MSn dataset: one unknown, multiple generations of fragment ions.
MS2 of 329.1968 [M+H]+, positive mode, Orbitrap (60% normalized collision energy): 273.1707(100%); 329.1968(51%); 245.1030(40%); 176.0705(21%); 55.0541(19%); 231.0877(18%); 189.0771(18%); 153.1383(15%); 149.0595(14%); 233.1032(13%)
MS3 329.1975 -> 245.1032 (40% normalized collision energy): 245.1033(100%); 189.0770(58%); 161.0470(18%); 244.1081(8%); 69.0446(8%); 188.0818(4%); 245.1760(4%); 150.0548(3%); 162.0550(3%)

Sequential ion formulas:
C18H25N4O2+ -(C6H12)-> C12H13N4O2+
FORMULA: C18H24N4O2
SMILES: CC1CCN(c2nnc(-c3ccc4c(c3)OCCO4)n2C)CC1C
